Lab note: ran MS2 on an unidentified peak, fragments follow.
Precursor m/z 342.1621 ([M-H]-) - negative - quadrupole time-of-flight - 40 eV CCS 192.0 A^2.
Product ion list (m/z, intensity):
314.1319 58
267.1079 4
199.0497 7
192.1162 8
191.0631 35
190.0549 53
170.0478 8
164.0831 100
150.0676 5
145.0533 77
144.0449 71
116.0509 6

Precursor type [M-H]-; M(neutral) = 342.1621 + 1.0073 = 343.1694 Da.
A 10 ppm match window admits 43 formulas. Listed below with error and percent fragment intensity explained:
C19H22FN3O2 -0.7 ppm, 98%
C22H21N3O +2.7 ppm, 98%
C12H22FN9S -2.7 ppm, 96%
C15H18FN9 +7.2 ppm, 98%
C19H25N3OS -7.2 ppm, 98%
Explained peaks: C19H22FN3O2 ties C22H21N3O. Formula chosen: C19H22FN3O2 (-0.7 ppm, RDBE 10).
Fragment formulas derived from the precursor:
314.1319 C17H17FN3O2-, loss of ethylene (C2H4)
191.0631 C10H8FN2O-, loss of C9H13NO
190.0549 C10H7FN2O-, loss of C9H14NO
170.0478 C10H6N2O-, loss of C9H15FNO
144.0449 C9H6NO-, loss of C10H15FN2O
Substructure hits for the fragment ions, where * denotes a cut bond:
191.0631 *Nc1noc(-c2ccccc2F)c1C
190.0549 *Nc1noc(-c2ccccc2F)c1C
170.0478 *Nc1noc(-c2ccccc2*)c1C
Annotation: Cc1c(NC(=O)C2CCN(C3CC3)CC2)noc1-c1ccccc1F, C19H22FN3O2
